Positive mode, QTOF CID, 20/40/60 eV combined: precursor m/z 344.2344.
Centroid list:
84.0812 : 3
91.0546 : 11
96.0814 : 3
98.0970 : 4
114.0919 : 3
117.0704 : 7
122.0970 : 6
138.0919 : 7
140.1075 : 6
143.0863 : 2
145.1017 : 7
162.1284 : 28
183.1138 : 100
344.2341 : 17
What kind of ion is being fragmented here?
[M+H]+
Which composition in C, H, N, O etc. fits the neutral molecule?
C20H29N3O2
Candidate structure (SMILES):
c1cccc(CC2CCN(C(=O)NCC3CN4CCCC4CO3)C2)c1
Name:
3-benzyl-N-({hexahydro-1H-pyrrolo[2,1-c][1,4]oxazin-3-yl}methyl)pyrrolidine-1-carboxamide
